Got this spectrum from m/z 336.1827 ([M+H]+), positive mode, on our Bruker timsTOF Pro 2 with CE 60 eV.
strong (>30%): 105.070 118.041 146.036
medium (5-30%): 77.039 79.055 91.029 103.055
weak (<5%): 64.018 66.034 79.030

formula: C19H21N5O
smiles: Cc1ccccc1CN1CCN(C(=O)c2cnn3cccnc23)CC1
name: 1-[(2-methylphenyl)methyl]-4-{pyrazolo[1,5-a]pyrimidine-3-carbonyl}piperazine
